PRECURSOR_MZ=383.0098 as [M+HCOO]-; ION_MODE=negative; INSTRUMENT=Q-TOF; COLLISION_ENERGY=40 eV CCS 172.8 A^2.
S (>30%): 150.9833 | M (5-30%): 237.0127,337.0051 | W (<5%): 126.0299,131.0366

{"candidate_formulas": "C10H9F3N4O2S2 (-0.9 ppm), C12H13ClFO6P (-1.9 ppm), C13H11N2O5PS (-3.1 ppm), C12H7F5N2O2S (-9.6 ppm); 126 CHNOPSFCl formulas within 10 ppm", "formula": "C10H9F3N4O2S2", "fragments": "337.0051 C10H8F3N4O2S2-, 150.9833 C5H2F3S-", "rdbe": "7", "smiles": "O=S(=O)(c1ccc(C(F)(F)F)s1)N1CCn2cnnc2C1"}
